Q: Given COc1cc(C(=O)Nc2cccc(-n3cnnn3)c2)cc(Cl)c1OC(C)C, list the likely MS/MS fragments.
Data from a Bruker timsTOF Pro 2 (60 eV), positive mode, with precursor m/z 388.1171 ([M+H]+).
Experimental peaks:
185.001 100
157.005 51
129.011 40
134.072 34
141.982 33
65.039 19
94.042 18
132.056 16
85.992 15
79.018 15
113.987 14
170.985 13
99.000 12
93.058 12
90.034 11
117.045 10
107.061 10
